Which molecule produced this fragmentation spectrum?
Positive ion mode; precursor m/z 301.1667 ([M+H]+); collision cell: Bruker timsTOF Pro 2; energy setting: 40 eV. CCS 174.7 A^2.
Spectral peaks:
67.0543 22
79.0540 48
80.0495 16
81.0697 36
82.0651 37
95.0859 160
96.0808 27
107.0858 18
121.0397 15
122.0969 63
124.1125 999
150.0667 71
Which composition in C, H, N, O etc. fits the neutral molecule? C16H20N4O2. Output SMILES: COc1cnccc1-c1noc(C23CCCCC2NCC3)n1.
